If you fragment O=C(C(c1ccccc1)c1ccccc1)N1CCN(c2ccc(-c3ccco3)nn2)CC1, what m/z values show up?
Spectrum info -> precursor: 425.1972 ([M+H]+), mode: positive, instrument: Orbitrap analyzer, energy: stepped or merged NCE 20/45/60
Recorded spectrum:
STRONG (over 30%):
425.1963	231.1238	188.0816	167.0853
MEDIUM (5 to 30%):
214.0973	165.0697	152.0618
WEAK (up to 5%):
200.0814	166.0776	162.0659	160.0867	147.0550	136.0867	83.0601	70.0649
